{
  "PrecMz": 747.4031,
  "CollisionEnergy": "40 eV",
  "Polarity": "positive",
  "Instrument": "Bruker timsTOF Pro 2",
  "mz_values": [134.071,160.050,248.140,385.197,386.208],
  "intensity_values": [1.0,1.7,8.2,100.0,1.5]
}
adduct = [2M+Na]+
neutral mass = 362.2066
formula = C17H26N6O3
smiles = Cc1cc(NC(=O)NC(c2nc(C(C)C)no2)C2CCOCC2)nn1C
name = 3-(1,5-dimethyl-1H-pyrazol-3-yl)-1-[(oxan-4-yl)[3-(propan-2-yl)-1,2,4-oxadiazol-5-yl]methyl]urea
